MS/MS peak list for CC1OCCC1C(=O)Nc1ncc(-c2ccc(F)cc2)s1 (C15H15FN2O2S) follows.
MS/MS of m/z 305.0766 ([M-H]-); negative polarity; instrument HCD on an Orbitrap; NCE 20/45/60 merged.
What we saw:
strong (>30%): 153.066 305.076 [C15H14FN2O2S-]
medium (5-30%): 159.036 165.005 192.016 [C9H5FN2S-] 193.024 [C9H6FN2S-]
weak (<5%): 79.981 166.013
